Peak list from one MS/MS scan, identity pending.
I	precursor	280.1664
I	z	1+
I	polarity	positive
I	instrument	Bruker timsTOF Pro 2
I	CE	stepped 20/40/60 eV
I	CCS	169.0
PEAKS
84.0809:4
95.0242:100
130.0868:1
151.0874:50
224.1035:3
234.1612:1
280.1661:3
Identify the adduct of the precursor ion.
[M+H]+
If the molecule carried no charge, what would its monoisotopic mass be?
279.1583
Give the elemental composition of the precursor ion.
C14H22N3O3+
Interpret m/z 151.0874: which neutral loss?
C6H11NO2
Are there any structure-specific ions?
84.0809 = tetrahydropyridinium (piperidine type)
Anyone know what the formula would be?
C14H21N3O3
Rings/DBs:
6
In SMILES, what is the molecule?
CC(C)(C)n1cc(C(=O)N2CCCCC2C(=O)O)cn1
